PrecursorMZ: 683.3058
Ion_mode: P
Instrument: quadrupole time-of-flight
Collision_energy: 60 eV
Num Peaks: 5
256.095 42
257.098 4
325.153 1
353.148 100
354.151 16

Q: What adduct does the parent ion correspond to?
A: [2M+Na]+
Q: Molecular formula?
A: C18H22N2O4
Q: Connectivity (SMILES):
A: O=C(O)C1CCCN1C(=O)CCCN1C(=O)CCc2ccccc21
